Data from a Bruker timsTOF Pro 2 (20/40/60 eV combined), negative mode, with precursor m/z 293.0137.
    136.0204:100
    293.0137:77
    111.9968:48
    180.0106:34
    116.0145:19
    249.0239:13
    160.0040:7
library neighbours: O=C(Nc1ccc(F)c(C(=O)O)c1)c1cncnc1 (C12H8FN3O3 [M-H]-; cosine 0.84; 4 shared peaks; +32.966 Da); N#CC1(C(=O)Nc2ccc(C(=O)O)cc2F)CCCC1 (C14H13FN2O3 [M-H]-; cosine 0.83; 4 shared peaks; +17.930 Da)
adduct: [M-H]-
candidate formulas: C14H6N4O2S (-0.6 ppm), C13H8ClFN2O3 (+0.8 ppm), C6H13ClF2N4OS2 (+7.6 ppm), C6H13ClFN2O6P (+8.8 ppm); 71 CHNOPSFCl formulas within 10 ppm
formula: C13H8ClFN2O3
precursor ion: C13H7ClFN2O3-
neutral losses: CO2 (carbon dioxide) to 249.0239
groups: carboxylic acid; amide; benzene ring; pyridine; aryl fluoride; aryl chloride
smiles: O=C(O)c1cc(NC(=O)c2ccncc2Cl)ccc1F
name: 5-(3-chloropyridine-4-amido)-2-fluorobenzoic acid
